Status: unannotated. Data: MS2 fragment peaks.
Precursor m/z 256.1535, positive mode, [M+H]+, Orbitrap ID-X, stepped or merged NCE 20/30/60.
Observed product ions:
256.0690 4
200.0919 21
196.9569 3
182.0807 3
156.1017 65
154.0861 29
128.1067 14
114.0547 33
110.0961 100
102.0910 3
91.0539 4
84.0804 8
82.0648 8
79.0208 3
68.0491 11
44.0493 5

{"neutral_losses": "C5H8O2 (a Boc group, as isobutene + CO2) to 156.1017", "formula": "C13H21NO4", "groups": "carboxylic acid; carbamate; pyrrolidine", "smiles": "C=CCC1(C(=O)O)CCCN1C(=O)OC(C)(C)C"}
